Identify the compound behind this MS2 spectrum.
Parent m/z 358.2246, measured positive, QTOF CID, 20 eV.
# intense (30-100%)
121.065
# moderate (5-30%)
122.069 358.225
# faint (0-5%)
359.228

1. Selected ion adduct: [M+H]+
2. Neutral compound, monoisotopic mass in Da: 357.2165
3. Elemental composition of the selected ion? C19H28N5O2+
4. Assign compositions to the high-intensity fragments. 121.065 C8H9O+
5. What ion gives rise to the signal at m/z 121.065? C8H9O+
6. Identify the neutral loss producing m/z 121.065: C11H19N5O
7. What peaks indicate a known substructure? 121.065 = methoxybenzyl
8. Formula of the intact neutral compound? C19H27N5O2
9. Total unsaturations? 9
10. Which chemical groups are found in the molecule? methoxy, urea, benzene ring
11. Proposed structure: COc1ccc(Cn2cnc(NC(=O)N3CC(C)CCCC3C)n2)cc1
